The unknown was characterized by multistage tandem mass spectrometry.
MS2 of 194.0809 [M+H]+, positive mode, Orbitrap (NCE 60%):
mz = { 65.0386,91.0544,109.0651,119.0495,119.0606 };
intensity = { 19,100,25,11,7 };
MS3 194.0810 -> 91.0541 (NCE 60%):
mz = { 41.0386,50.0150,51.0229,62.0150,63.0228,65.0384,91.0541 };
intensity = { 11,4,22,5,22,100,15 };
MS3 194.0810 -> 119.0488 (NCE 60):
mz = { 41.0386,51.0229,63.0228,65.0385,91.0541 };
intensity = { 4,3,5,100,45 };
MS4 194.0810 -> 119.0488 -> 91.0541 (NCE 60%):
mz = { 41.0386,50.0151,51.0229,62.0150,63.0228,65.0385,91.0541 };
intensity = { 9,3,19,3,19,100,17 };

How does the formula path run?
C10H12NO3+ -(C3H5NO3)-> C7H7+
C10H12NO3+ -(C2H5NO2)-> C8H7O+ -(CO)-> C7H7+
formula	C10H11NO3
class	Carboxylic acids and derivatives
name	3-Methylhippuric acid
smiles	c1(C)cccc(C(=O)NCC(=O)O)c1
